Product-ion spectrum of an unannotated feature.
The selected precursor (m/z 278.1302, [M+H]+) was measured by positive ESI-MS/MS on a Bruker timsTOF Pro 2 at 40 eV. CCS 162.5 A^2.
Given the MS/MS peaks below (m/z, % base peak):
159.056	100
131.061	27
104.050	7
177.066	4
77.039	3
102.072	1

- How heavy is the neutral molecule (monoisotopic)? 277.1227
- Annotated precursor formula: C14H17FN3O2+
- Peak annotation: 159.056 C9H7N2O+; 131.061 C8H7N2+
- What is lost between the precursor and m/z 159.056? C5H10FNO
- Empirical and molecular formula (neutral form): C14H16FN3O2
- In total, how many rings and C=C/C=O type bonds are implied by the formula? 8
- SMILES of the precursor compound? C1C(F)CC(CO)N1C(=O)c1cn2ccc(C)cc2n1
- Name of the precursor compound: [(2S,4S)-4-fluoro-1-{7-methylimidazo[1,2-a]pyridine-2-carbonyl}pyrrolidin-2-yl]methanol
